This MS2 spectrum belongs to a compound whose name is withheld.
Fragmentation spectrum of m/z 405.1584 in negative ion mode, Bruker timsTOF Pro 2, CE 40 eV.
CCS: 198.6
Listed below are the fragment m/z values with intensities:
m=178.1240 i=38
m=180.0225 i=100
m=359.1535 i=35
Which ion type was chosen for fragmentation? [M+HCOO]-. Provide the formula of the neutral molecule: C20H25ClN2O2. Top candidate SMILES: NC(=O)CC(NC(=O)C12CC3CC(CC(C3)C1)C2)c1cccc(Cl)c1.
